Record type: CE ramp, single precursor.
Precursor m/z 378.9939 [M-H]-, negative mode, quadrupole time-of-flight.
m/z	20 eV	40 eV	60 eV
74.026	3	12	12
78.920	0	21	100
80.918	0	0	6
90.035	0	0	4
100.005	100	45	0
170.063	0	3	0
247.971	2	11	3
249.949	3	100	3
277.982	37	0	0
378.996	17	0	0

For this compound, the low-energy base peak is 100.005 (C3H2NO3-) and the high-energy base peak is 78.920 (Br-).
fragments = 277.982 C12H9BrNO2-; 249.949 C10H5BrNO2-; 247.971 C11H7BrNO-; 100.005 C3H2NO3-; 78.920 Br-; 74.026 C2H4NO2-
formula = C15H13BrN2O5
smiles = c1[nH]cc(-c2cc(Br)c3c(c2)OCCO3)c1C(=O)NCC(=O)O
